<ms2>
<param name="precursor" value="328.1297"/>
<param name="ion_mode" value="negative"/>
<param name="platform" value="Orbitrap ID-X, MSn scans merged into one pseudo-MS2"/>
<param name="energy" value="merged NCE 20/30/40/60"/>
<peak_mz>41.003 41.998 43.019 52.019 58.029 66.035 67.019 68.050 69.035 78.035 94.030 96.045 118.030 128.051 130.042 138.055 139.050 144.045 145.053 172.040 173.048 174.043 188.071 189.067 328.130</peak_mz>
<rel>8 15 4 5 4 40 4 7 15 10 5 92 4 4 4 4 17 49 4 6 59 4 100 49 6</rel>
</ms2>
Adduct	[M-H]-
Formula	C17H19N3O4
Smiles	COc1cccc(N2CC(NC(=O)NCc3ccco3)CC2=O)c1
